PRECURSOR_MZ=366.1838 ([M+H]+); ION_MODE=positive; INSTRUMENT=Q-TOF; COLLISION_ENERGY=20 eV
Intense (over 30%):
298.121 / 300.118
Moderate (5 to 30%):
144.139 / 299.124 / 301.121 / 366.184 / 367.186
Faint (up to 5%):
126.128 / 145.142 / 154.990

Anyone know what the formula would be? C20H28ClNO3. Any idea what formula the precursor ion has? C20H29ClNO3+. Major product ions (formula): 298.121 C15H21ClNO3+, 144.139 C8H18NO+. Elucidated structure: CCCC1(CO)CCN(C(=O)c2cc(Cl)ccc2OC2CCCC2)C1.
